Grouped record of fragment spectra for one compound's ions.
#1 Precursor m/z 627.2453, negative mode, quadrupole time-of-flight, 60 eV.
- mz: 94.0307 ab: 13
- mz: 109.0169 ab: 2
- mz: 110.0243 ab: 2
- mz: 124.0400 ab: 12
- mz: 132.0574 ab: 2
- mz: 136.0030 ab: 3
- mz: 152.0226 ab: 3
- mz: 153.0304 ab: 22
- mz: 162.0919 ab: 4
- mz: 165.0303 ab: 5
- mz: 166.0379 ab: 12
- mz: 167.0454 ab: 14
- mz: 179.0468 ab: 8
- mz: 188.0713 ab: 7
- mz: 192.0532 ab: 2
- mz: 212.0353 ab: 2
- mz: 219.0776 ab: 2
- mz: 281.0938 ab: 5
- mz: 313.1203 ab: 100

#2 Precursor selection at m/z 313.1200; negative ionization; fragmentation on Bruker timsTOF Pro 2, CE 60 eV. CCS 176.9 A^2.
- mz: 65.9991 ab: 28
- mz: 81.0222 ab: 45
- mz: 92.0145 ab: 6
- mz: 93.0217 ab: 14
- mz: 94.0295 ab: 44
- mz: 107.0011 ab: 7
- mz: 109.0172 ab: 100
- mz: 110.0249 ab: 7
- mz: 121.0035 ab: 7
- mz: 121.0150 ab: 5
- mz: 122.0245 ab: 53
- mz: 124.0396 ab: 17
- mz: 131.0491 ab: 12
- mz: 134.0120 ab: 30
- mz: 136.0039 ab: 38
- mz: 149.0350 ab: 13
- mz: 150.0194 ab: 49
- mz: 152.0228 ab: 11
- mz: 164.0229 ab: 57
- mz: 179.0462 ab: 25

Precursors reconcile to 314.1263 from 627.2453 as [2M-H]-, 314.1273 from 313.1200 as [M-H]-.
Anyone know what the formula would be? C17H18N2O4. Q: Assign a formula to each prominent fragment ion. from the [2M-H]- precursor, 313.1203 C17H17N2O4-; 167.0454 C7H7N2O3-; 153.0304 C6H5N2O3-; 124.0400 C6H6NO2-; 94.0307 C5H4NO-. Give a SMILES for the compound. COc1cc(=O)[nH]cc1C(=O)N1CCCC1c1ccc(O)cc1.
